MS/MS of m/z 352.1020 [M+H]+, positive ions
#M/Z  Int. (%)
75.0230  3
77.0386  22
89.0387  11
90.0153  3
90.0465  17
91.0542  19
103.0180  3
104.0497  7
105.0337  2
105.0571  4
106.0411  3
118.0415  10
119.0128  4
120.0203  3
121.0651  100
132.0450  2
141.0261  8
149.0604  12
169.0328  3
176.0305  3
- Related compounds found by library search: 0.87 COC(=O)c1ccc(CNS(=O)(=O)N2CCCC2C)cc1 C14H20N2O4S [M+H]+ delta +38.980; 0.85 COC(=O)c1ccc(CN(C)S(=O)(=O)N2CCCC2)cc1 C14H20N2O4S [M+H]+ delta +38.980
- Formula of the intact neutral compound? C15H12F3N5O2
- Candidate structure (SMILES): COC(=O)c1ccc(CNc2ccc3nnc(C(F)(F)F)n3n2)cc1
- Instrument: Bruker timsTOF Pro 2
- Energy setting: 60 eV
- CCS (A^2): 184.4
